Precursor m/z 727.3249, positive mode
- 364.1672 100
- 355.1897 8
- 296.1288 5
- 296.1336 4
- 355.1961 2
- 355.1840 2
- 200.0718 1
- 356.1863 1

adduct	[2M+H]+
neutral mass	363.1594
formula	C18H22FN3O4
precursor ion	C36H45F2N6O8+
smiles	n1(CC2CC(O)C(NC(=O)c3c(F)ccc(OC)c3OC)C2)ccnc1
name	rac-6-fluoro-N-[(1R,2R)-2-hydroxy-4-[(1H-imidazol-1-yl)methyl]cyclopentyl]-2,3-dimethoxybenzamide
instrument	Bruker timsTOF Pro 2
collision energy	40 eV
ccs	257.6
